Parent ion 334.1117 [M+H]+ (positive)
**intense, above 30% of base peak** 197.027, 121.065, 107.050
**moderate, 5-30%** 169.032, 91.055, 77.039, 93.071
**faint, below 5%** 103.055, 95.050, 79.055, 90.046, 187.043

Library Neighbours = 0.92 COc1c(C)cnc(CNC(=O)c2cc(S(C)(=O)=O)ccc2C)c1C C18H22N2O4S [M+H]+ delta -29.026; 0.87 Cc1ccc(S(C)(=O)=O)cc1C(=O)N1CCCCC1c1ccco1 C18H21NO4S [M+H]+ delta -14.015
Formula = C17H19NO4S
Fragments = 197.027 C9H9O3S+, 121.065 C8H9O+, 107.050 C7H7O+
Smiles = C1c2ccoc2CCCN1C(=O)c1cc(S(C)(=O)=O)ccc1C
Instrument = Bruker timsTOF Pro 2
Collision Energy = 40 eV
Ccs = 176.6
